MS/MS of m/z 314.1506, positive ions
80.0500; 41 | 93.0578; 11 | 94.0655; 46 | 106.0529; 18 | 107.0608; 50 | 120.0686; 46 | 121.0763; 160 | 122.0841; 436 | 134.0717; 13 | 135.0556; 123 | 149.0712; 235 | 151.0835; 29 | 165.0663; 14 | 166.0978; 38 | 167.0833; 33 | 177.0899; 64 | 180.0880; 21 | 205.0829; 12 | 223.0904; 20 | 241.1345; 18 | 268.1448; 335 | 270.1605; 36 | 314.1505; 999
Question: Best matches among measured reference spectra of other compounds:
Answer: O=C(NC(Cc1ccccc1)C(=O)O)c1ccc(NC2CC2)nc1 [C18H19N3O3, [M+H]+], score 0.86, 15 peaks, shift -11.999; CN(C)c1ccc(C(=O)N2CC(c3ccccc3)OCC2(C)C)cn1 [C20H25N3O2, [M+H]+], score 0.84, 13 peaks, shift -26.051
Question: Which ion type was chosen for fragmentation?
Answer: [M+H]+
Question: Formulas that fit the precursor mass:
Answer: C17H19N3O3 (+2.2 ppm), C15H24NO4P (-3.1 ppm), C8H24N7O2PS (-5.3 ppm), C12H28ClN3S2 (+6.4 ppm); 35 CHNOPSFCl formulas within 10 ppm
Question: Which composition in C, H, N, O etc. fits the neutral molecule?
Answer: C17H19N3O3
Question: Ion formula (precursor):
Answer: C17H20N3O3+
Question: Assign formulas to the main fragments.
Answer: 268.1448 C16H18N3O+; 149.0712 C8H9N2O+; 135.0556 C7H7N2O+; 122.0841 C7H10N2+; 121.0763 C7H9N2+; 120.0686 C7H8N2+; 107.0608 C6H7N2+; 80.0500 C5H6N+
Question: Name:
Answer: (2R)-2-{[6-(dimethylamino)pyridin-3-yl]formamido}-3-phenylpropanoic acid
Question: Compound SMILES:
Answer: CN(C)c1ccc(C(=O)NC(Cc2ccccc2)C(=O)O)cn1
Question: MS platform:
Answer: Bruker timsTOF Pro 2
Question: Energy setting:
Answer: 20/40/60 eV combined
Question: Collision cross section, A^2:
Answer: 180.4
